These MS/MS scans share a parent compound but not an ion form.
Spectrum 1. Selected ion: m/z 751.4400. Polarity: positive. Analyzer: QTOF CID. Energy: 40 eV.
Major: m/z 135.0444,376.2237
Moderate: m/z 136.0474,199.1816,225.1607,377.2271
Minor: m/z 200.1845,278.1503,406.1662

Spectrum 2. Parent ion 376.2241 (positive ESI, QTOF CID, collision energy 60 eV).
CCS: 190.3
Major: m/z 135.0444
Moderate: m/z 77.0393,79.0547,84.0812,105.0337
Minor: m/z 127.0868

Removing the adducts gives 375.2164 from 751.4400 as [2M+H]+, 375.2168 from 376.2241 as [M+H]+.
Q: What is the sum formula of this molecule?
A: C20H29N3O4
Q: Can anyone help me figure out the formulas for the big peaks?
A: from the [2M+H]+ precursor, 376.2237 C20H30N3O4+, 278.1503 C14H20N3O3+, 225.1607 C12H21N2O2+, 199.1816 C11H23N2O+, 135.0444 C8H7O2+
Q: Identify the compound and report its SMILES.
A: CCC(CC)C(=O)N1CCC(NC(=O)NCc2ccc3c(c2)OCO3)CC1
